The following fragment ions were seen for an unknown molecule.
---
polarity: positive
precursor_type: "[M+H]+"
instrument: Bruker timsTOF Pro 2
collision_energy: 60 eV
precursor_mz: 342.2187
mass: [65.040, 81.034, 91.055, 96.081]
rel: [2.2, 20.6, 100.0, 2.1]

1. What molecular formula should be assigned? C20H27N3O2
2. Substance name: 1-[(1-benzylpiperidin-4-yl)methyl]-3-[(furan-2-yl)methyl]-3-methylurea
3. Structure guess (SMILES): CN(Cc1ccco1)C(=O)NCC1CCN(Cc2ccccc2)CC1
